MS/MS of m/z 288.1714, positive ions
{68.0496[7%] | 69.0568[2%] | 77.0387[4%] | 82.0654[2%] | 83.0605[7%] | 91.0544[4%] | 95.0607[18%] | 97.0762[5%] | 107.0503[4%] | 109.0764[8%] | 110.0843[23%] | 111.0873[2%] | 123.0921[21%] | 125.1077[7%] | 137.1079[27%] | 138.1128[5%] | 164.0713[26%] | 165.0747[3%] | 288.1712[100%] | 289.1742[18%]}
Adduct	[M+H]+
Formula	C16H21N3O2
Diagnostic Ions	77.0387 = phenyl
Smiles	Cc1cc(C(=O)O)ccc1NCc1cn(C)nc1C(C)C
Instrument	Bruker timsTOF Pro 2
Collision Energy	20/40/60 eV combined
Ccs	177.9
